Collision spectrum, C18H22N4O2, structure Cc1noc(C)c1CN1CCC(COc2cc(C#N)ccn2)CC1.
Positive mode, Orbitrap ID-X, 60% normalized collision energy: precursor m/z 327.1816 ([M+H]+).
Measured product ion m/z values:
mass=43.0176;height=7 <C2H3O+>, mass=68.0490;height=100 <C4H6N+>, mass=70.0648;height=3 <C4H8N+>, mass=98.0959;height=59 <C6H12N+>, mass=110.0595;height=27 <C6H8NO+>, mass=121.0643;height=3
